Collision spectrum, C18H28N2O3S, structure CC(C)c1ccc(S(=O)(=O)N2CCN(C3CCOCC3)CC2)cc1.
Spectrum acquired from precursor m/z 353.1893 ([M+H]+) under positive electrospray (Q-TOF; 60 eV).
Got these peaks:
strong (>30%): 84.0818 [C5H10N+] 128.1076 [C7H14NO+] 114.0923 [C6H12NO+] 85.0771 [C4H9N2+] 97.0769 [C5H9N2+] 125.1081 [C7H13N2+] 126.0920 [C7H12NO+] 91.0553 [C7H7+]
medium (5-30%): 96.0817 [C6H10N+] 119.0860 [C9H11+] 111.0924 [C6H11N2+] 83.0614 [C4H7N2+] 141.1029 [C7H13N2O+] 117.0704 [C9H9+] 100.0766 [C5H10NO+] 70.0667 [C4H8N+] 83.0503 [C5H7O+]
weak (<5%): 82.0659 [C5H8N+] 112.0769 [C6H10NO+]
CCS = 188.3
